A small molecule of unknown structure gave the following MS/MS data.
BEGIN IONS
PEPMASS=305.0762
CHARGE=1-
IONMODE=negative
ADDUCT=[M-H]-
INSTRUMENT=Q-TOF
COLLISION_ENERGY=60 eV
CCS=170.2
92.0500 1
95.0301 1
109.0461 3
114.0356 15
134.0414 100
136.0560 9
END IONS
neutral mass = 306.0838
formula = C15H15FN2O2S
groups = aniline nitrogen, sulfonamide, benzene ring, aryl fluoride
smiles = NS(=O)(=O)c1ccccc1CN1CCc2c(F)cccc21
